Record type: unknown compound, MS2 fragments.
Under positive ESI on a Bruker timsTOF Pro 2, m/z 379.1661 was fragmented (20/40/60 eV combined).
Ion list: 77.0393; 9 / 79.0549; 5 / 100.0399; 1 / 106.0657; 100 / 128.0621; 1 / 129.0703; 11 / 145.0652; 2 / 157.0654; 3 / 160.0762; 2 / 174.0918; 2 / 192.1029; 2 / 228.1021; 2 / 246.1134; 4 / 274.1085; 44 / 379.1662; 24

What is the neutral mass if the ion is [M+H]+? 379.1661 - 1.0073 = 378.1588 Da.
My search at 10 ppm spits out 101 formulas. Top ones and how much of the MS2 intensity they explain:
C15H22N8O2S +0.5 ppm, 100%
C19H23FN2O5 -0.7 ppm, 100%
C13H24FN6O4P +2.0 ppm, 99%
C22H22N2O4 +2.3 ppm, 100%
C12H20F2N8O4 +3.3 ppm, 99%
Rather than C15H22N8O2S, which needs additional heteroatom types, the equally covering C22H22N2O4 is selected (+2.3 ppm, RDBE 13).
Given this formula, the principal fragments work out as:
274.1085 C15H16NO4+, loss of C7H7N
246.1134 C14H16NO3+, loss of C8H7NO
129.0703 C10H9+, loss of C12H14N2O4
106.0657 C7H8N+, loss of C15H15NO4
79.0549 C6H7+, loss of C16H16N2O4
77.0393 C6H5+, loss of C16H18N2O4; phenyl
Answer: C22H22N2O4, O=C(O)C1CN(C(=O)C2CC(=O)N(c3ccccc3)C2)CC1c1ccccc1
